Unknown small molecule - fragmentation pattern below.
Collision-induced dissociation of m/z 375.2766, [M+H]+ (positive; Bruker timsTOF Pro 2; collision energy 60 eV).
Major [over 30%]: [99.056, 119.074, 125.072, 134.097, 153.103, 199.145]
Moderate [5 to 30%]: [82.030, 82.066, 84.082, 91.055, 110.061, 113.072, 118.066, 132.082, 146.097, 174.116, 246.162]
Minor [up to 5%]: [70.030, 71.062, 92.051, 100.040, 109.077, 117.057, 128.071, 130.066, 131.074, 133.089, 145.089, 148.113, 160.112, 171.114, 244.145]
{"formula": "C21H34N4O2", "smiles": "CCOC1CCN(C(=O)NCCN2CCN(c3cccc(C)c3)CC2)CC1"}
